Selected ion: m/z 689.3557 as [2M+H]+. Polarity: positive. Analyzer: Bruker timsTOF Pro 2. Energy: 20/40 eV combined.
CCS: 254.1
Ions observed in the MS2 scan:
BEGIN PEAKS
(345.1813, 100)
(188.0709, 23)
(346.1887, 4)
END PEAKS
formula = C19H24N2O4
name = ethyl 1-[3-(2-oxopyrrolidin-1-yl)benzoyl]piperidine-3-carboxylate
smiles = c1ccc(N2CCCC2=O)cc1C(=O)N1CCCC(C(=O)OCC)C1
